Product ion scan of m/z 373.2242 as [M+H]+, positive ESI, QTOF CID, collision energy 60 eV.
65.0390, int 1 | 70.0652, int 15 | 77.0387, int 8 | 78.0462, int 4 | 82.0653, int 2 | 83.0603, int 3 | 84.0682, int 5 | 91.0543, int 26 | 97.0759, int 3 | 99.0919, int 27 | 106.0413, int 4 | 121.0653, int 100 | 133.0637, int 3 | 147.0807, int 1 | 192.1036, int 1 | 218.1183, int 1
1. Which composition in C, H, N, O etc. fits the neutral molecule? C20H28N4O3
2. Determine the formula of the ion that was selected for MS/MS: C20H29N4O3+
3. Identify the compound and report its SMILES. COc1cccc(CC(=O)N2CCN(Cc3noc(CC(C)C)n3)CC2)c1
